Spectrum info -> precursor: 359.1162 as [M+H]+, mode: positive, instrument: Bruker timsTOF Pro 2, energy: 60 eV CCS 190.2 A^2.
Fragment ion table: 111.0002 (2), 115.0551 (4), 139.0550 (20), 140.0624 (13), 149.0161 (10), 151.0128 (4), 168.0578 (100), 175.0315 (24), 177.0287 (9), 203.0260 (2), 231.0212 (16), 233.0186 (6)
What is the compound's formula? C19H19ClN2O3
Structural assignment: NC(=O)CC1CCN(C(=O)c2ccc(Oc3cccc(Cl)c3)cc2)C1
